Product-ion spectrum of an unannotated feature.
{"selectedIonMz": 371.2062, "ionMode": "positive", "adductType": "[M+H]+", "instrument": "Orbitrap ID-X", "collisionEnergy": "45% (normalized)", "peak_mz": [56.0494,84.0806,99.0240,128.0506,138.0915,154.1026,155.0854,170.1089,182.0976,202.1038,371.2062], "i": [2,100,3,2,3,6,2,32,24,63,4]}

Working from [M+H]+: M = 371.2062 - 1.0073 = 370.1989 Da.
Elemental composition C18H25F3N4O (+2.4 ppm, RDBE 7), picked from 29 formulas within 5 ppm.
Identify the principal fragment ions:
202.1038 C10H14F2NO+, loss of C8H12FN3
182.0976 C10H13FNO+, loss of C8H13F2N3
170.1089 C8H13FN3+, loss of C10H13F2NO
154.1026 C9H13FN+, loss of C9H13F2N3O
138.0915 C8H12NO+, loss of C10H14F3N3
84.0806 C5H10N+, loss of C13H16F3N3O; tetrahydropyridinium (piperidine type)
Fragmentation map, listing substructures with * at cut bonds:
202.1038 *C1CCCN(C(=O)C2CC(F)(F)C2)C1
170.1089 *N(C)c1ncnc(C(C)C)c1F
84.0806 *C1CCCN(*)C1
ID: CC(C)c1ncnc(N(C)C2CCCN(C(=O)C3CC(F)(F)C3)C2)c1F  FORMULA: C18H25F3N4O
